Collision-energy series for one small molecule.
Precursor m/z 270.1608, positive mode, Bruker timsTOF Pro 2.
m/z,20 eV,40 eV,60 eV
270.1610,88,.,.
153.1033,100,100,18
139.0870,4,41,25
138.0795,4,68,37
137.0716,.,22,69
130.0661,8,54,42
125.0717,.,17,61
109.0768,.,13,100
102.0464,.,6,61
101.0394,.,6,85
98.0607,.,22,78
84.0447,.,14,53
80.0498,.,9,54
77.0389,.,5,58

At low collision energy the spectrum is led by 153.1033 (C8H13N2O+); at high energy, 109.0768 (C6H9N2+) takes over.
How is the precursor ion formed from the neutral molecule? [M+H]+
Can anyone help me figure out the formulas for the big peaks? 153.1033 C8H13N2O+; 139.0870 C7H11N2O+; 138.0795 C7H10N2O+; 137.0716 C7H9N2O+; 130.0661 C9H8N+; 125.0717 C6H9N2O+; 109.0768 C6H9N2+; 102.0464 C8H6+
Which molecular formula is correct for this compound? C16H19N3O
Compound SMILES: C#Cc1cccc(NCc2c(CC)nn(C)c2OC)c1
